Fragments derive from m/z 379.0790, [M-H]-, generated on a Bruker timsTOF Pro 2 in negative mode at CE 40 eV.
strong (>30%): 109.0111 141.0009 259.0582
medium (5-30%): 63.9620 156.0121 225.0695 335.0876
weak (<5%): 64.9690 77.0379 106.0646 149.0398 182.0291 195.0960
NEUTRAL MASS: 380.0864
PRECURSOR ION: C17H19N2O4S2-
FRAGMENTS: 335.0876 C16H19N2O2S2-, 259.0582 C10H15N2O2S2-, 225.0695 C10H13N2O2S-, 156.0121 C6H6NO2S-, 141.0009 C6H5O2S-, 109.0111 C6H5S-, 63.9620 O2S-
NEUTRAL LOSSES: CO2 (carbon dioxide) to 335.0876
FORMULA: C17H20N2O4S2
RDBE: 9
GROUPS: carboxylic acid, tertiary amine, sulfonamide, benzene ring, piperazine, thiophene
SMILES: S(=O)(=O)(c1ccccc1)N1CCN(Cc2cc(C(=O)O)sc2C)CC1
